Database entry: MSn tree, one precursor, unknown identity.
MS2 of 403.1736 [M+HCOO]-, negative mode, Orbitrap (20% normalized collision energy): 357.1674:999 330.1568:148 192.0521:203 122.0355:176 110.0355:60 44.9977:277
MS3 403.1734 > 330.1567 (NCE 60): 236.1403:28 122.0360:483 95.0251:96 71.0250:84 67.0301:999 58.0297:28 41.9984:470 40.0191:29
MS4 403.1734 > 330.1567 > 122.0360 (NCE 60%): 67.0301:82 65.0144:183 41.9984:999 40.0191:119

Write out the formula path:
C18H23N6O5- -(C2H3NO2)-> C16H20N5O3-
1. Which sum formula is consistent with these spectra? C17H22N6O3
2. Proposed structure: C1C(=O)N(C2CCCCC2)CC1NC(=O)Cn1ncn2nccc2c1=O
